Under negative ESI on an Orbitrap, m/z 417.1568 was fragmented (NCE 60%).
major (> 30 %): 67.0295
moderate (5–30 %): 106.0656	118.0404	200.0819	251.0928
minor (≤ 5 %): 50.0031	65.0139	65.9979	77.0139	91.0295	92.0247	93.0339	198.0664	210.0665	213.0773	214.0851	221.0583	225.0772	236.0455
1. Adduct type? [M-H]-
2. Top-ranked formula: C23H22N4O4
3. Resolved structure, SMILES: CCOc1ccccc1C1C=C(C(=O)O)Nc2c(C(=O)Nc3cccc(C)c3)cnn21
